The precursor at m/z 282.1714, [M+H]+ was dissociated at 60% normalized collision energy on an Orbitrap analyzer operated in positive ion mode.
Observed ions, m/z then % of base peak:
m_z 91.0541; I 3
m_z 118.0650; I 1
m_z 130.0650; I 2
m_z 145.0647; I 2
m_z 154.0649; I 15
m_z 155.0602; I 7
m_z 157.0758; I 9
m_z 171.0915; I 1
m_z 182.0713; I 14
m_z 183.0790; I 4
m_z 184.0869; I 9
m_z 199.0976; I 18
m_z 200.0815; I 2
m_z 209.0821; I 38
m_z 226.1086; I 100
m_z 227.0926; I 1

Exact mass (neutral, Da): 281.1640. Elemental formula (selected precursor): C16H20N5+. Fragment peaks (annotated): 226.1086 C12H12N5+; 209.0821 C12H9N4+. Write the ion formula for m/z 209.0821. C12H9N4+. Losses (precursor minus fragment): C4H8 (butene) to 226.1086. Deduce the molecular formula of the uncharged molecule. C16H19N5. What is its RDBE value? 10. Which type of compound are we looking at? Azoles / Pyrazoles. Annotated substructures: benzene ring, pyrazole, pyrimidine. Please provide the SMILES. Cc1ccc(-c2nn(C(C)(C)C)c3ncnc(N)c23)cc1.
